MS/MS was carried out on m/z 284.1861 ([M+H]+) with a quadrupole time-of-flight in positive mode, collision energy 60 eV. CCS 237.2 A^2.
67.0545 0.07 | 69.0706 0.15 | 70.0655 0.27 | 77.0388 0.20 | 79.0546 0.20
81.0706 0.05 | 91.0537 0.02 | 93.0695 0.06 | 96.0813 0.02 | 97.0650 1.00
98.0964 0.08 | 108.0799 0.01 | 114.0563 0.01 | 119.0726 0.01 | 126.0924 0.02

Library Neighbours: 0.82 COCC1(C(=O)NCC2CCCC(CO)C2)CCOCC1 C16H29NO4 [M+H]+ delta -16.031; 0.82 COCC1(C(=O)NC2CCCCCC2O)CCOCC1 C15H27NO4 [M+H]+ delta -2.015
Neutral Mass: 283.1784
Formula: C15H25NO4
Groups: carboxylic acid, amide
Smiles: CC(CN(C(=O)C1C(C)OC(C)C1C)C1CC1)C(=O)O
